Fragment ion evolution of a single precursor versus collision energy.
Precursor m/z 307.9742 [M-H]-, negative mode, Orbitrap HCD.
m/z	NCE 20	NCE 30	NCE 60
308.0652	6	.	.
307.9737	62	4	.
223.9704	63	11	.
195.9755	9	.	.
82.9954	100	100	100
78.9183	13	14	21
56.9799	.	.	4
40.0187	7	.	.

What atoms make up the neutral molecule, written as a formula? C13H12BrNOS
Which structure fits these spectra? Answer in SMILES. c1cc(Br)ccc1C(C)NC(=O)c1cccs1
Assigned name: N-[1-(4-bromophenyl)ethyl]thiophene-2-carboxamide
